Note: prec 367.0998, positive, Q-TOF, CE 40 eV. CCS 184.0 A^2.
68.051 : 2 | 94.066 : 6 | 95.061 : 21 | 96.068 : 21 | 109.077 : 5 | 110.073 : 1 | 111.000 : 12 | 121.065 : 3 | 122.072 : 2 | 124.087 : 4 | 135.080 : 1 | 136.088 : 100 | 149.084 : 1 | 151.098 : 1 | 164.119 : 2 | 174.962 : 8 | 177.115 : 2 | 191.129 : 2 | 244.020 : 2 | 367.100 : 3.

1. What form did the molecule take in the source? [M+H]+
2. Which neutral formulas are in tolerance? C16H19ClN4O2S (+2.2 ppm), C13H17ClF6N2O (-2.3 ppm), C17H20ClN2O3P (+6.9 ppm), C13H23ClN4O2S2 (-7.0 ppm), C11H21F3N2O4S2 (+8.3 ppm); 143 CHNOPSFCl formulas within 10 ppm
3. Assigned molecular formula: C16H19ClN4O2S
4. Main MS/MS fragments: 174.962 C6H4ClO2S+, 136.088 C7H10N3+, 124.087 C6H10N3+
5. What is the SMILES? c1(S(=O)(=O)N(CC=C)Cc2nc(C3CC3)nn2C)cccc(Cl)c1
